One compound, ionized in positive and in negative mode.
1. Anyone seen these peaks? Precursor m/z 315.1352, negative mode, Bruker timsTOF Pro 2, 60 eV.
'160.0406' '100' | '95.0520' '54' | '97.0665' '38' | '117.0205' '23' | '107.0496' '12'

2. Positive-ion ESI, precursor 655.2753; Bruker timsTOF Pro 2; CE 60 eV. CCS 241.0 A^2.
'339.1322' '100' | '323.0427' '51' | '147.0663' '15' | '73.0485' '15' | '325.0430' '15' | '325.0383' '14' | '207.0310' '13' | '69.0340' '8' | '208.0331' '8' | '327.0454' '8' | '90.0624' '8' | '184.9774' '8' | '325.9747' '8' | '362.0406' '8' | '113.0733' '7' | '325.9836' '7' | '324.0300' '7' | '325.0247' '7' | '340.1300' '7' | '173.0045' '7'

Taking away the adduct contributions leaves 316.1425 from 315.1352 as [M-H]-; 316.1430 from 655.2753 as [2M+Na]+.
formula: C17H20N2O4
fragments: from the [M-H]- precursor, 160.0406 C9H6NO2-; 107.0496 C7H7O-; 97.0665 C6H9O-; 95.0520 C6H7O-
smiles: CN1C(=O)c2ccc(C(=O)NCC3CCCCC3O)cc2C1=O
